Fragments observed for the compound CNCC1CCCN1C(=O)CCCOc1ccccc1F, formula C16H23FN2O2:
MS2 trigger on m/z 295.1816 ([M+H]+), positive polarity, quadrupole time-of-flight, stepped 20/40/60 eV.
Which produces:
82.0659:41[C5H8N+] 83.0736:30[C5H9N+] 84.0814:116[C5H10N+] 97.0891:37[C6H11N+] 125.0844:193[C7H11NO+] 264.1408:999[C15H19FNO2+] 295.1820:366[C16H24FN2O2+]
CCS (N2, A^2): 162.9
